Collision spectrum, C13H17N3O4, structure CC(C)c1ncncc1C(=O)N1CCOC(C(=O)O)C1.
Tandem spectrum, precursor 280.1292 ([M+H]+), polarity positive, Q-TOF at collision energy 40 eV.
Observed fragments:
mass|int
67.055|0.06
77.040|0.11
79.055|0.09
81.059|0.04
86.061|0.11
94.066|0.47
96.081|0.15
104.050|0.08
107.061|0.05
121.077|0.35
122.061|0.19
123.092|0.20
124.076|0.10
131.061|0.22
149.072|1.00
151.088|0.20
CCS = 162.6
